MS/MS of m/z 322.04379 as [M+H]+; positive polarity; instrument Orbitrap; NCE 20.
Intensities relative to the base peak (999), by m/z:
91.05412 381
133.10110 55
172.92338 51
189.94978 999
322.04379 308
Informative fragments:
91.05412 = benzyl/tropylium
Anyone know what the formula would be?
C15H16BrNO2
Can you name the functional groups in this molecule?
amide, benzene ring, furan, aryl bromide
Translate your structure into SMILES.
CC(CCc1ccccc1)NC(=O)c1ccc(Br)o1
